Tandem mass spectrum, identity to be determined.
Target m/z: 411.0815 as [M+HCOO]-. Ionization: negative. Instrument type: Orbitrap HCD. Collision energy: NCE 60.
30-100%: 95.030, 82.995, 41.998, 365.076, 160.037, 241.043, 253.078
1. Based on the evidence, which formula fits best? C20H15FN2O2S
2. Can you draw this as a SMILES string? c1(F)ccc(C(=O)Nc2ccc3c(c2)N(C(=O)c2cccs2)CC3)cc1
